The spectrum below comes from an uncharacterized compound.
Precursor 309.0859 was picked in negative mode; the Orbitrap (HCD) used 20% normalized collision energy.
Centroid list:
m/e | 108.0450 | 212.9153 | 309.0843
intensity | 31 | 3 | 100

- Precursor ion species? [M-H]-
- what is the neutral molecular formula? C15H13F3N2O2
- Identity: Laflunimus
- Structure, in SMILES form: Cc1cc(NC(=O)C(C#N)=C(O)C2CC2)ccc1C(F)(F)F
